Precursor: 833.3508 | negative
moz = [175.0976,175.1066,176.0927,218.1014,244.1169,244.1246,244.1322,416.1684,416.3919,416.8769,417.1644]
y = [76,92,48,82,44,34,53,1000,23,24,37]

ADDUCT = [2M-H]-
FORMULA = C21H22F3N5O
GROUPS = amide, benzene ring, pyrazole, trifluoromethyl
SMILES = Cc1nn(C)c(C)c1-c1cc(C(=O)NC2CC(c3cccc(C(F)(F)F)c3)C2)[nH]n1
NAME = 1',3',5'-trimethyl-N-[(1r,3r)-3-[3-(trifluoromethyl)phenyl]cyclobutyl]-1H,1'H-[3,4'-bipyrazole]-5-carboxamide
INSTRUMENT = Bruker timsTOF Pro 2
COLLISION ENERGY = 60 eV
CCS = 290.9
